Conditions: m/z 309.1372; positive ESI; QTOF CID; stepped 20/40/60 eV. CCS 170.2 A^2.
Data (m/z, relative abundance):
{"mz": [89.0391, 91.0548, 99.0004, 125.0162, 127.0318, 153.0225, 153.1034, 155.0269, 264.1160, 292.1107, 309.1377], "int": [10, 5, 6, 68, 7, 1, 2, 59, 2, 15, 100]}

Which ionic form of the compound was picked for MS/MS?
[M+H]+
Composition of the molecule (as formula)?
C16H21ClN2O2
In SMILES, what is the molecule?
c1c(Cl)ccc(OC)c1CN1CC2CCCC2(C(N)=O)C1
Name:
rac-(3aR,6aR)-2-[(5-chloro-2-methoxyphenyl)methyl]-octahydrocyclopenta[c]pyrrole-3a-carboxamide
